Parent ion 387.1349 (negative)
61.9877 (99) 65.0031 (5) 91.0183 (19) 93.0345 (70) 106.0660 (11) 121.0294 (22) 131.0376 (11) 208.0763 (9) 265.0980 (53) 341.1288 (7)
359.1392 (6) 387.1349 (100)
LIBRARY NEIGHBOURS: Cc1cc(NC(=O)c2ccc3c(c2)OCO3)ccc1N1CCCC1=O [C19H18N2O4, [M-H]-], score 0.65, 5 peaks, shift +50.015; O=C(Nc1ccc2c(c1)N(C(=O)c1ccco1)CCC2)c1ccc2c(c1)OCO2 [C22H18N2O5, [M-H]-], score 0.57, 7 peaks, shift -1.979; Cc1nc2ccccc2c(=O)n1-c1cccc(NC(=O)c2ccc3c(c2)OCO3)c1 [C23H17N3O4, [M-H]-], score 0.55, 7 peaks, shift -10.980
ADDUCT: [M-H]-
NEUTRAL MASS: 388.1423
CANDIDATE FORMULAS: C23H20N2O4 (-0.3 ppm), C16H22F6N2S (+3.6 ppm), C24H16N6 (-3.8 ppm), C20H27ClF2OS (-4.5 ppm); 66 CHNOPSFCl formulas within 5 ppm
FORMULA: C23H20N2O4
GROUPS: amide; benzene ring
SMILES: Cc1ccc(C(=O)N(C)c2ccccc2)cc1NC(=O)c1ccc2c(c1)OCO2
INSTRUMENT: Orbitrap ID-X, MSn scans merged into one pseudo-MS2
COLLISION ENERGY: merged NCE 20/40/45/60
